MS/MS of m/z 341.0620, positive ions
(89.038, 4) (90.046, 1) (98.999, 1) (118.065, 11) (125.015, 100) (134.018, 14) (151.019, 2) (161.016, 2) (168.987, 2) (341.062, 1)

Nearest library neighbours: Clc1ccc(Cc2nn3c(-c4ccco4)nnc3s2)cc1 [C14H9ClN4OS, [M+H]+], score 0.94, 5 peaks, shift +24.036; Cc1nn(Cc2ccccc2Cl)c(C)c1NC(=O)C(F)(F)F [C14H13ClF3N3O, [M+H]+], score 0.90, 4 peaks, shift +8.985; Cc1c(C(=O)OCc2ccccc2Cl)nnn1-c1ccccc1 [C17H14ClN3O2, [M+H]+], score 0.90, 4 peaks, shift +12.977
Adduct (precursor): [M+H]+
Suggest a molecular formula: C17H13ClN4S
Exercise: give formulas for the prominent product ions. 125.015 C7H6Cl+, 89.038 C7H5+
Telltale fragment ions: 125.015 = chlorobenzyl
Index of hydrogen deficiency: 13
Proposed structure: Cc1ccc(-c2nnc3sc(Cc4cccc(Cl)c4)nn23)cc1
What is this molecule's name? 6-(3-chlorobenzyl)-3-(4-methylphenyl)[1,2,4]triazolo[3,4-b][1,3,4]thiadiazole
Which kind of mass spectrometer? Orbitrap ID-X
Energy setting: 60% (normalized)
